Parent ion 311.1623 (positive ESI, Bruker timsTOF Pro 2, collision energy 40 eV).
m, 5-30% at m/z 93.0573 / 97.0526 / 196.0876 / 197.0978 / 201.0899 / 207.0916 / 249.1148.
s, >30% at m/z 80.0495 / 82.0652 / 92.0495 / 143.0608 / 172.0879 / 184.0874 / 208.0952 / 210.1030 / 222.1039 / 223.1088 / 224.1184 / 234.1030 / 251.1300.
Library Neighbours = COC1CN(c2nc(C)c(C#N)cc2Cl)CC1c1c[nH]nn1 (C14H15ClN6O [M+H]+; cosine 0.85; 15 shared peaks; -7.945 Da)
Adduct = [M+H]+
Formula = C16H18N6O
Fragments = 224.1184 C14H14N3+, 222.1039 C14H12N3+, 210.1030 C13H12N3+, 184.0874 C11H10N3+, 172.0879 C10H10N3+, 143.0608 C9H7N2+, 82.0652 C5H8N+, 80.0495 C5H6N+
Smiles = COC1CN(c2nc3c(cc2C#N)CCC3)CC1c1c[nH]nn1
